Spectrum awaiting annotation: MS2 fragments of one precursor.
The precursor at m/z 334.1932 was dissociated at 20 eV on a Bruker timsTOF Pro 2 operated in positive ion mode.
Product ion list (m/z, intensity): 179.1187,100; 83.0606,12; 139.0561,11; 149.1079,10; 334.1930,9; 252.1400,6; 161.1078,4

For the [M+H]+ case the neutral comes to 334.1932 - 1.0073 = 333.1859 Da.
Of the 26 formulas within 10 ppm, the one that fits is C18H24FN3O2 (+2.0 ppm, RDBE 8).
Interpreting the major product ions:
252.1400 C14H19FNO2+, loss of C4H6N2
161.1078 C10H13N2+, loss of C8H12FNO2
139.0561 C8H8FO+, loss of C10H17N3O
83.0606 C4H7N2+, loss of C14H18FNO2
Observed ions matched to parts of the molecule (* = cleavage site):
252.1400 *C(NCc1ccc(OC)c(F)c1)C1CCOCC1
139.0561 *Cc1ccc(OC)c(F)c1
83.0606 *c1nccn1C
The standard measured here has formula C18H24FN3O2 and structure COc1ccc(CNC(c2nccn2C)C2CCOCC2)cc1F.
